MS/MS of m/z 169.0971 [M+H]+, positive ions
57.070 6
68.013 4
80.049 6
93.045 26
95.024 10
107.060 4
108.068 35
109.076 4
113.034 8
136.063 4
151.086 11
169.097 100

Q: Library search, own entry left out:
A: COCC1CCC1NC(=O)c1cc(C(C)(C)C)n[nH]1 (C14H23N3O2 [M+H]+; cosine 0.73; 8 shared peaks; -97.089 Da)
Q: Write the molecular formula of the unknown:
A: C8H12N2O2
Q: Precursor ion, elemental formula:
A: C8H13N2O2+
Q: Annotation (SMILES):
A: CC(C)(C)c1[nH]cnc1C(=O)O
Q: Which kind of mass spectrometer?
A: Orbitrap ID-X, MSn scans merged into one pseudo-MS2
Q: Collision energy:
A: NCE 20/30/40/60 merged
